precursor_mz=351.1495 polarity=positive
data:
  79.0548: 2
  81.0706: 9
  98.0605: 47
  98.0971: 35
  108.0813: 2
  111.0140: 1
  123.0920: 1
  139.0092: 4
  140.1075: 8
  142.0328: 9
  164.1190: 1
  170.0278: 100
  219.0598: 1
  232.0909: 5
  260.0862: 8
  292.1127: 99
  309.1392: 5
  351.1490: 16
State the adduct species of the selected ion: [M+H]+. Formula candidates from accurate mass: C14H27N2O4PS (-2.0 ppm), C16H22N4O3S (+2.7 ppm), C19H24FO3P (-7.1 ppm), C11H20F2N8OS (-7.6 ppm); 70 CHNOPSFCl formulas within 10 ppm. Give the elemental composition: C16H22N4O3S. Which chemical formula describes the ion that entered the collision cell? C16H23N4O3S+. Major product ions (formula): 292.1127 C14H18N3O2S+, 98.0971 C6H12N+, 98.0605 C5H8NO+. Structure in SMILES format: c1(COC)nc(C)c(-c2nc(C3(NC(C)=O)CCCCC3)no2)s1. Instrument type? Bruker timsTOF Pro 2. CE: stepped 20/40/60 eV. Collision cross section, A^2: 182.6.
